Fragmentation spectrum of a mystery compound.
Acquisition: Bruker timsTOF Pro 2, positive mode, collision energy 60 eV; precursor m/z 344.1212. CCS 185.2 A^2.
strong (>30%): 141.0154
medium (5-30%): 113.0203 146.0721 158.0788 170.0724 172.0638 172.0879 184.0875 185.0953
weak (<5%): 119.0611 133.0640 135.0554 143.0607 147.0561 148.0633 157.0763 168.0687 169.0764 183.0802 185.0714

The [M+H]+ assignment implies a neutral mass of 344.1212 - 1.0073 = 343.1139 Da.
Elemental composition C18H15F2N3O2 (+2.0 ppm, RDBE 12), picked from 72 formulas within 10 ppm.
Breaking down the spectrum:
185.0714 C11H9N2O+, loss of C7H7F2NO
169.0764 C11H9N2+, loss of C7H7F2NO2
168.0687 C11H8N2+, loss of C7H8F2NO2
157.0763 C10H9N2+, loss of C8H7F2NO2
148.0633 C8H8N2O+, loss of C10H8F2NO
143.0607 C9H7N2+, loss of C9H9F2NO2
141.0154 C7H3F2O+, loss of C11H13N3O
113.0203 C6H3F2+, loss of C12H13N3O2
Substructure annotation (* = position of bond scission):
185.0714 *c1ccc2[nH]c(C3CCCO3)nc2c1
141.0154 *C(=O)c1c(F)cccc1F
113.0203 *c1c(F)cccc1F
Compound: C1COC(c2nc3cc(NC(=O)c4c(F)cccc4F)ccc3[nH]2)C1; Formula: C18H15F2N3O2
